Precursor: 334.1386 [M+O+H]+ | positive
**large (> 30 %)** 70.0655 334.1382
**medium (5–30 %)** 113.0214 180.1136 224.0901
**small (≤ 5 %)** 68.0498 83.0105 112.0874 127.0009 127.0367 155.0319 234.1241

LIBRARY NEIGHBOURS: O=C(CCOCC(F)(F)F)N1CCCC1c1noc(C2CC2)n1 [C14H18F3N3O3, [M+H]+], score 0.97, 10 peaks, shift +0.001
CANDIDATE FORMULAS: C16H19N3O4 (-3.6 ppm), C12H15N9O2 (+4.9 ppm), C9H25ClN5O3P (-6.1 ppm), C14H24NO5P (-8.8 ppm), C7H15F4N9O (+9.0 ppm); 41 CHNOPSFCl formulas within 10 ppm
FORMULA: C16H19N3O4
GROUPS: amide; imide; alcohol; urea; benzene ring
SMILES: CC1(C)C(=O)NC(=O)N1CC(=O)NC1c2ccccc2CC1O
NAME: 2-(5,5-dimethyl-2,4-dioxoimidazolidin-1-yl)-N-(2-hydroxy-2,3-dihydro-1H-inden-1-yl)acetamide
INSTRUMENT: Bruker timsTOF Pro 2
COLLISION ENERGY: 20/40/60 eV combined
CCS: 163.8
